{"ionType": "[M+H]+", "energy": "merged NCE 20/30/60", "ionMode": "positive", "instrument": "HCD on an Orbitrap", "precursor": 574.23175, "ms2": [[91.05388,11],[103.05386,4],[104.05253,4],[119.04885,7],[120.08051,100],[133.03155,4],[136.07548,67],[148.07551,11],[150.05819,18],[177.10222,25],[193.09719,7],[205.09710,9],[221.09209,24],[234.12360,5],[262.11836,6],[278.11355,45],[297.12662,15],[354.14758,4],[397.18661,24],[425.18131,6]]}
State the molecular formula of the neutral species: C27H35N5O7S
Major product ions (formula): 278.11355 C13H16N3O4+; 136.07548 C8H10NO+; 120.08051 C8H10N+
Biosynthetic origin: Amino acids and Peptides; Small peptides; Tripeptides
In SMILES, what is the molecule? CSCCC(NC(=O)C(Cc1ccccc1)NC(=O)CNC(=O)CNC(=O)C(N)Cc1ccc(O)cc1)C(=O)O
Any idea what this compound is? MET-enkephalin
Known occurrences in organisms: Mytilus edulis
